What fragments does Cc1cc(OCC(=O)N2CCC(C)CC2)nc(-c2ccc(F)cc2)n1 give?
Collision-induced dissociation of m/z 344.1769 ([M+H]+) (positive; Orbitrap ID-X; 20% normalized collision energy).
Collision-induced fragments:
s > 30 %: 344.1765
m 5–30 %: 140.1064, 98.0959
w ≤ 5 %: 112.1115
